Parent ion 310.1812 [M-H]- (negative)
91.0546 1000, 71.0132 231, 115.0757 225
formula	C20H25NO2
smiles	CC(C)CC(C(=O)O)N(Cc1ccccc1)Cc1ccccc1
name	N,N-dibenzylleucine
instrument	Orbitrap ID-X
collision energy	NCE 60
